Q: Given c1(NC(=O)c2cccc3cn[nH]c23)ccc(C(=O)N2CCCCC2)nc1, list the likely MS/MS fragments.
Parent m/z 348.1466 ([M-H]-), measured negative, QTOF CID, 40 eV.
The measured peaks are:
tall: [117.0454 [C7H5N2-] 348.1465 [C19H18N5O2-]]
medium: [204.1138 [C11H14N3O-] 303.1243 305.1386 331.1198 [C19H15N4O2-]]
short: [193.0645 278.1300]
